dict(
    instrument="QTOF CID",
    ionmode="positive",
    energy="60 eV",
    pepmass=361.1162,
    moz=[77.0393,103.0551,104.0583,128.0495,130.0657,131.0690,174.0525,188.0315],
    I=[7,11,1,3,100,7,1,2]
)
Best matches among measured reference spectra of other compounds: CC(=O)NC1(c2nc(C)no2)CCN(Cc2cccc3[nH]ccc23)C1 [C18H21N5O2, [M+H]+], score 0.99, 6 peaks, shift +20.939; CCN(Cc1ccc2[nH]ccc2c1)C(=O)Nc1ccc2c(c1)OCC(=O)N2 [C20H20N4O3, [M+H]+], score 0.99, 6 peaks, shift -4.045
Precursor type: [M+H]+
Formulas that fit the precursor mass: C19H15F3N2O2 (+1.0 ppm), C19H18F2N2OS (-5.2 ppm), C18H17FN2O5 (-9.0 ppm), C12H25ClN2O6S (-9.1 ppm), C10H19ClF2N6O4 (-9.8 ppm); 111 CHNOPSFCl formulas within 10 ppm
Molecular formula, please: C19H15F3N2O2
Label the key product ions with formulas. 130.0657 C9H8N+
Which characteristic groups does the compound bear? amide; benzene ring; indole; trifluoromethyl
Connectivity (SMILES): O=C(Cc1c[nH]c2ccccc12)N1CCOc2ccc(C(F)(F)F)cc21
